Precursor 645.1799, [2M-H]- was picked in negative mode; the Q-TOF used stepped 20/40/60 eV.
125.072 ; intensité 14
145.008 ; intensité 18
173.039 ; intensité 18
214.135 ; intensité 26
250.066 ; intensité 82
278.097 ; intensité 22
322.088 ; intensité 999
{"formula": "C14H17N3O4S", "precursor_ion": "C28H33N6O8S2-", "smiles": "S(=O)(=O)(NCc1cccc(C(=O)O)c1)c1cn(CC)c(C)n1"}
